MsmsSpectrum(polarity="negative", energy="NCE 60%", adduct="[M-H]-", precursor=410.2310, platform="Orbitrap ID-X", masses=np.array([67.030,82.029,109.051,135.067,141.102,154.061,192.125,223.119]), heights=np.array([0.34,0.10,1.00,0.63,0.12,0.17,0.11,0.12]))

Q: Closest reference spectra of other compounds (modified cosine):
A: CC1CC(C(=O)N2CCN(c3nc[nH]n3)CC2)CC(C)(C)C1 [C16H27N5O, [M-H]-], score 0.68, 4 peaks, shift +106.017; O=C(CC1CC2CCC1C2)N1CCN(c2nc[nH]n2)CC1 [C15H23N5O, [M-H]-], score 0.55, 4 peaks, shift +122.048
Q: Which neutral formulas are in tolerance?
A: C21H29N7O2 (0.0 ppm), C18H38NO7P (-0.8 ppm), C18H33ClF3N5 (+1.5 ppm), C16H32F3N7S (-2.2 ppm), C29H30FN (+5.0 ppm); 29 CHNOPSFCl formulas within 5 ppm
Q: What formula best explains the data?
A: C21H29N7O2
Q: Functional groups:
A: amide, tertiary amine, benzene ring, piperazine, pyrimidine
Q: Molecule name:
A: 4-AMINO-N-BENZYL-2-(4-{[(PROPAN-2-YL)CARBAMOYL]METHYL}PIPERAZIN-1-YL)PYRIMIDINE-5-CARBOXAMIDE
Q: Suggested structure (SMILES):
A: CC(C)NC(=O)CN1CCN(c2ncc(C(=O)NCc3ccccc3)c(N)n2)CC1
